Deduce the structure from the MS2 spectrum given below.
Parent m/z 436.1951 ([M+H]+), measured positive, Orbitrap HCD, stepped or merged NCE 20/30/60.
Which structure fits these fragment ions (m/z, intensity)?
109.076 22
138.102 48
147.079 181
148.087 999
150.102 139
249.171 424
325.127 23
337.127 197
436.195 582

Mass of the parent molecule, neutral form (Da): 435.1882. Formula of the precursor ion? C21H25F3N5O2+. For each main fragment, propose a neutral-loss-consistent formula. 337.127 C16H16F3N4O+; 249.171 C13H21N4O+; 150.102 C8H12N3+; 148.087 C8H10N3+; 147.079 C8H9N3+. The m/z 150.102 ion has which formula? C8H12N3+. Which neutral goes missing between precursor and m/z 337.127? C5H9NO. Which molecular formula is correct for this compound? C21H24F3N5O2. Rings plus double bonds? 11. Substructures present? amide; urea; benzene ring; imidazole; trifluoromethyl. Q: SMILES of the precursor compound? C1(C(=O)NCc2nc3c(n2C)CN(C(=O)Nc2ccc(C(F)(F)F)cc2)CC3)CCC1.
